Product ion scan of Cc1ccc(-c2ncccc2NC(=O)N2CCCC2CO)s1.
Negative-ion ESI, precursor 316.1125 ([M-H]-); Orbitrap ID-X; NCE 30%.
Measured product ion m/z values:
+++ (above 30% of base peak): 189.048 | ++ (5-30%): 155.061, 187.087 | + (below 5%): 214.098, 215.028, 316.112
